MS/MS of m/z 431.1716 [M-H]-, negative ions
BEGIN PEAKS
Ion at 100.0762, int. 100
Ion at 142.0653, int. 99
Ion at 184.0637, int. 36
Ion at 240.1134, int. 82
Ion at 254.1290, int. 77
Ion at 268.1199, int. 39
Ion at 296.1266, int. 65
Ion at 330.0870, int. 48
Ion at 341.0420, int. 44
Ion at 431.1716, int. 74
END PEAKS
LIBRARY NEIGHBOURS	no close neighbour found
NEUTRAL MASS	432.1798
CANDIDATE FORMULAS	C19H25ClN8O2 (-0.1 ppm), C19H39Cl2O2PS (+0.8 ppm), C19H33ClN4OS2 (+1.0 ppm), C22H26F2N4OS (-1.5 ppm), C24H24N4O4 (-2.0 ppm); 87 CHNOPSFCl formulas within 5 ppm
FORMULA	C24H24N4O4
PRECURSOR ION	C24H23N4O4-
FRAGMENTS	254.1290 C15H16N3O-, 240.1134 C14H14N3O-, 142.0653 C10H8N-
SMILES	CC(C)Cc1nnc(-c2cc3ccccc3n2CC(=O)NCc2ccc3c(c2)OCO3)o1
INSTRUMENT	Orbitrap ID-X
COLLISION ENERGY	NCE 30%
